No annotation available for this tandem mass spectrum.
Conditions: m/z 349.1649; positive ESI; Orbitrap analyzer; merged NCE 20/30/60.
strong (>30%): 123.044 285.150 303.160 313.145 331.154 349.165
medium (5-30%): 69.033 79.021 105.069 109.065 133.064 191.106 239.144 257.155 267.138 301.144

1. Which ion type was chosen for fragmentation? [M+H]+
2. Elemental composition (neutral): C19H24O6
3. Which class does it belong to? Steroids and steroid derivatives / Steroid lactones
4. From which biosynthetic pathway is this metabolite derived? Terpenoids; Triterpenoids; Quassinoids
5. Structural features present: lactone; ketone; alcohol
6. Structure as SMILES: C12C(O)C3OC(=O)C(C3C)C1(C)C(=O)CC1C(C)=CC(=O)C(O)C12C
7. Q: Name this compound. Eurycomalactone
8. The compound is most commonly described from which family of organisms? Simaroubaceae
